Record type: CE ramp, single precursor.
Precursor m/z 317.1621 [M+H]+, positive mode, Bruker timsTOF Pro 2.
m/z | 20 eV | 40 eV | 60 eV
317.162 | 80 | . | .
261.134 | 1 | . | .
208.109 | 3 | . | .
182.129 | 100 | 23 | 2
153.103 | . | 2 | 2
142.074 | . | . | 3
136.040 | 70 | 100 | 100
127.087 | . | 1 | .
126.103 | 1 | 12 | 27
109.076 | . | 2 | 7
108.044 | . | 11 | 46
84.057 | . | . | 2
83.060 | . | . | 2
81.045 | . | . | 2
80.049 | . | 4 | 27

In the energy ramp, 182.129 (C9H16N3O+) starts as the base peak and 136.040 (C7H6NO2+) ends as it.
1. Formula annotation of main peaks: 182.129 C9H16N3O+, 136.040 C7H6NO2+, 126.103 C6H12N3+, 108.044 C6H6NO+, 80.049 C5H6N+
2. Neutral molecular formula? C16H20N4O3
3. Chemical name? 3-[3-(5-ethyl-1,2,4-oxadiazol-3-yl)piperidine-1-carbonyl]-6-methyl-1,2-dihydropyridin-2-one
4. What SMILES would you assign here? c1(C2CCCN(C(=O)c3ccc(C)[nH]c3=O)C2)noc(CC)n1
